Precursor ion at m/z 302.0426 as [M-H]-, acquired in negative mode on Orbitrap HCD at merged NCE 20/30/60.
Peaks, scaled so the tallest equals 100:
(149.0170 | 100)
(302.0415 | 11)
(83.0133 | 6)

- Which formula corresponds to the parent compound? C14H13N3OS2
- formula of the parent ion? C14H12N3OS2-
- Ring/double-bond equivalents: 10
- Putative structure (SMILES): c1cn(CCNC(=O)c2ccsc2)nc1-c1ccsc1
